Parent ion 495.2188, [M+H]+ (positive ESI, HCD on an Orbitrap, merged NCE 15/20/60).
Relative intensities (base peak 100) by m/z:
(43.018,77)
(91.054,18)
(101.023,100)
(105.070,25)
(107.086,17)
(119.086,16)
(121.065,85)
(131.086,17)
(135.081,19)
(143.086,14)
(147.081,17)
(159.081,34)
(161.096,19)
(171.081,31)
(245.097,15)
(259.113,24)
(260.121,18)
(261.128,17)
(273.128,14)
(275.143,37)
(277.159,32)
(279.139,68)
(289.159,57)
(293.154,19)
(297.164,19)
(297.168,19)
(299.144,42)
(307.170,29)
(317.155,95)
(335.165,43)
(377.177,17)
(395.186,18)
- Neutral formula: C26H32F2O7
- Title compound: Diflorasone diacetate
- 2D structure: CC(=O)OCC(=O)C1(OC(C)=O)C(C)CC2C3CC(F)C4=CC(=O)C=CC4(C)C3(F)C(O)CC21C
